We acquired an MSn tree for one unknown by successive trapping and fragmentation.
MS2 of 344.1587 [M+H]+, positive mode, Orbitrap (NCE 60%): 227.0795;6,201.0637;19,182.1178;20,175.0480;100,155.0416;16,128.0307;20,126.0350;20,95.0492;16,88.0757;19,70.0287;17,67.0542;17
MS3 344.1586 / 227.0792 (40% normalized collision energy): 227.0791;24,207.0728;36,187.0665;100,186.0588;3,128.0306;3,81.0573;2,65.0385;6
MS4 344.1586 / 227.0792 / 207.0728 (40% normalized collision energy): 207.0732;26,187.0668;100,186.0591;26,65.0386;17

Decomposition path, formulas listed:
C16H21F3N3O2+, minus C5H11NO2 gives C11H10F3N2+, minus FH gives C11H9F2N2+
{"formula": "C16H20F3N3O2", "name": "4-{1-[3-(trifluoromethyl)pyridin-2-yl]piperidine-4-carbonyl}morpholine", "smiles": "O=C(C1CCN(c2ncccc2C(F)(F)F)CC1)N1CCOCC1"}
